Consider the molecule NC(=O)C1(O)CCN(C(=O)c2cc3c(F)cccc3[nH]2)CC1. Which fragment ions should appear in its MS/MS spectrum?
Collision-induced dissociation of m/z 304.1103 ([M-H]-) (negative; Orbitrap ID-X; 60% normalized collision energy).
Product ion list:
41.9981:72 67.0297:17 134.0406:100 177.0463:47
